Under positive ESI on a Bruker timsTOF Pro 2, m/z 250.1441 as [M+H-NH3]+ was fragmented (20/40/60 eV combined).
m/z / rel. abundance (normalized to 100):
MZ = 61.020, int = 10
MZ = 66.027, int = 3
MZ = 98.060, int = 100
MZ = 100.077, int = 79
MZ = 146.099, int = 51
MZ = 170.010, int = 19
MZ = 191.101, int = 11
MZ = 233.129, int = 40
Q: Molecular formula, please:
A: C14H22N2O3
Q: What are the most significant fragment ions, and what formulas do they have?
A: 100.077 C5H10NO+, 98.060 C5H8NO+
Q: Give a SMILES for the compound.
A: COC1CC(C(N)=O)N(C(=O)CC2=CCCCC2)C1
